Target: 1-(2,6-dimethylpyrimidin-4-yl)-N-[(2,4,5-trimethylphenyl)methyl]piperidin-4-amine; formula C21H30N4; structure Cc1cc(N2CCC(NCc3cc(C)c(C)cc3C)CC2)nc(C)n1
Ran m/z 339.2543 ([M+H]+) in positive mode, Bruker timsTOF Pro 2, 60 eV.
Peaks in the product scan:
- Big peaks, 30-100%: 136.0876 [C7H10N3+], 150.1032 [C8H12N3+]
- Mid-size peaks, 5-30%: 95.0607 [C5H7N2+], 108.0688 [C6H8N2+], 109.0764 [C6H9N2+], 119.0606 [C7H7N2+], 123.0919, 124.0885 [C6H10N3+], 133.1017 [C10H13+], 162.1032 [C9H12N3+], 177.1137 [C9H13N4+], 178.1343 [C10H16N3+], 190.1343 [C11H16N3+], 205.1450 [C11H17N4+]
- Small peaks, 0-5%: 105.0704 [C8H9+], 160.0874 [C9H10N3+]
